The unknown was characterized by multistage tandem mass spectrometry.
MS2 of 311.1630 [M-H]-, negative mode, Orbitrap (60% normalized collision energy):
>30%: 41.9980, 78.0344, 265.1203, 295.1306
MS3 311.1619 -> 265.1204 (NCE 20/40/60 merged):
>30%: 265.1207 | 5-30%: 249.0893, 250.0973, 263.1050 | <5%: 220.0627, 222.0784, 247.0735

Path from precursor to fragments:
C16H19N6O- -(C2H6O)-> C14H13N6-
formula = C16H20N6O
smiles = c1(C(=O)Nc2cnc(N3CCCC3)nc2N(C)C)cccnc1
